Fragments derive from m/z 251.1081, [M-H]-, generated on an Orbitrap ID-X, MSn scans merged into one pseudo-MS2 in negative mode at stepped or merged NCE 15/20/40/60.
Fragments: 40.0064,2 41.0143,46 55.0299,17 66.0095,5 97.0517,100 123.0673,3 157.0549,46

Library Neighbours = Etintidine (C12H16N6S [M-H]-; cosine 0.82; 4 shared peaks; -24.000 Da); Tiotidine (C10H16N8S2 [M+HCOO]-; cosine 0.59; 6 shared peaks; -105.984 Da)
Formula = C10H16N6S
Precursor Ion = C10H15N6S-
Rdbe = 6
Smiles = CN=C(NC#N)NCCSCc1nc[nH]c1C
Name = cimetidine
